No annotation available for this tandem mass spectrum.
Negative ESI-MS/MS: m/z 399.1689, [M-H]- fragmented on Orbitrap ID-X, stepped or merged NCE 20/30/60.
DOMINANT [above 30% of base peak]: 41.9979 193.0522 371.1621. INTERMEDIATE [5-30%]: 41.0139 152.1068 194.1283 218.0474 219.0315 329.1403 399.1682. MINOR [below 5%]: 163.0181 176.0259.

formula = C20H25ClN6O
smiles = O=C(CC1(Cn2cnnn2)CCCCC1)NCCc1c[nH]c2ccc(Cl)cc12
